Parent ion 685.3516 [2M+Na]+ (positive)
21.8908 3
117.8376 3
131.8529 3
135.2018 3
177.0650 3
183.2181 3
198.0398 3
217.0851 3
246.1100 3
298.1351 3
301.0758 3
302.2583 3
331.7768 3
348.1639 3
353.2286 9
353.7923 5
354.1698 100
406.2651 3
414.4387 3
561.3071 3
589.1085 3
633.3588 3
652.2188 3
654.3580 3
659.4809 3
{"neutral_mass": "331.1808", "formula": "C17H22FN5O", "groups": "lactam, secondary amine, pyridine, pyrazole, aryl fluoride", "smiles": "CC(NC1CCC(=O)N(C)C1c1ccnn1C)c1cncc(F)c1", "instrument": "Bruker timsTOF Pro 2", "collision_energy": "20/40/60 eV combined", "ccs": "264.3"}
